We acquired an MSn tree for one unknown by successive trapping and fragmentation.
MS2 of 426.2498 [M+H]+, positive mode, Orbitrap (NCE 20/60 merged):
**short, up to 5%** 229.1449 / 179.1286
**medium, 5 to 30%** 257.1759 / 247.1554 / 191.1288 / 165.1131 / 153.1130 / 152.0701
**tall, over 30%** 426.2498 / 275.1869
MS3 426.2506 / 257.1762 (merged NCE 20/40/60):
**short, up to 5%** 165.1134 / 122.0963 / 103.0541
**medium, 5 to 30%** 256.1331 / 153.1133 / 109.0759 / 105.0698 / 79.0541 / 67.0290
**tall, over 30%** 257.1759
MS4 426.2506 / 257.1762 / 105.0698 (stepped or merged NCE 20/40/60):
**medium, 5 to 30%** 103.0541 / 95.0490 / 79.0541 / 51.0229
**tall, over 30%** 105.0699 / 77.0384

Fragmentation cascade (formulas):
C23H32N5O3+, minus C8H11NO3 gives C15H21N4+, minus C7H12N4 gives C8H9+
Based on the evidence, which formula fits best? C23H31N5O3. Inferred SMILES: CCCNc1cc(N2CCC(CCC(=O)Nc3ccc4c(c3)OCCO4)CC2)ncn1.
